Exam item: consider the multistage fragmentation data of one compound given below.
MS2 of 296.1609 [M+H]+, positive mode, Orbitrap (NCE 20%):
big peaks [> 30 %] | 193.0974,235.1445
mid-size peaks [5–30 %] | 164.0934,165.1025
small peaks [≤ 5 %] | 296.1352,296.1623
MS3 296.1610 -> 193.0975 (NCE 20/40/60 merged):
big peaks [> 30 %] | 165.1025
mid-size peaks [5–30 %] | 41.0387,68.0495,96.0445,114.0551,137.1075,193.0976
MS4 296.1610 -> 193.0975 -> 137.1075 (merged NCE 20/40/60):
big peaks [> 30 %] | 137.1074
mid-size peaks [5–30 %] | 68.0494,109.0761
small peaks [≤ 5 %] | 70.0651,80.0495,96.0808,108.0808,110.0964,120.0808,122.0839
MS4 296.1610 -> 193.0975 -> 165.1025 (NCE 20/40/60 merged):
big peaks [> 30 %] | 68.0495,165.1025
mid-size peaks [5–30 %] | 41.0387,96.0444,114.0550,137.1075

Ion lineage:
C14H22N3O4+ -(C4H9NO2)-> C10H13N2O2+ -(C2O2)-> C8H13N2+
C14H22N3O4+ -(C4H9NO2)-> C10H13N2O2+ -(CO)-> C9H13N2O+
Formula	C14H21N3O4
Smiles	C1CCC2(CC(C)OC(N)=O)C(=O)N3CCCC3C(=O)N12
Name	1-(5,10-dioxo-2,3,5a,6,7,8-hexahydro-1H-dipyrrolo[1,2-d:1',2'-f]pyrazin-10a-yl)propan-2-yl carbamate
